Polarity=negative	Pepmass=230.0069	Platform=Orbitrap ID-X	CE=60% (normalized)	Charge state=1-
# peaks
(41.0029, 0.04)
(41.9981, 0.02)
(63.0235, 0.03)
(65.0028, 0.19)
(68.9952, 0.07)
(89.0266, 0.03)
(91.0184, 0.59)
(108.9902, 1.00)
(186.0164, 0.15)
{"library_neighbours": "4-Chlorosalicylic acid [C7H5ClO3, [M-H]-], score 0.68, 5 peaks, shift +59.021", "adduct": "[M-H]-", "candidate_formulas": "C15H5NS (-0.4 ppm), C9H4F3NO3 (-0.7 ppm), C12H3F2NO2 (+4.3 ppm); 11 CHNOPSFCl formulas within 5 ppm", "formula": "C9H4F3NO3", "smiles": "O=C(O)c1ccc2nc(C(F)(F)F)oc2c1"}
